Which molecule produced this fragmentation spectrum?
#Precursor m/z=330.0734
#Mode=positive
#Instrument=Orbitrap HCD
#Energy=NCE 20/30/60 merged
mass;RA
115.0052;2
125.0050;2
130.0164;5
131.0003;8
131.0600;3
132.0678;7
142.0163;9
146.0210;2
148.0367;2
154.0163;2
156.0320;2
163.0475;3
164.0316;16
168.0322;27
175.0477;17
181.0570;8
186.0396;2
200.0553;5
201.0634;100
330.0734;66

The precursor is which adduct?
[M+H]+
Which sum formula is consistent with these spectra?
C13H11ClF3N5
Putative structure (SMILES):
N1(c2cc(C(F)(F)F)ccn2)CC(Nc2ncc(Cl)cn2)C1
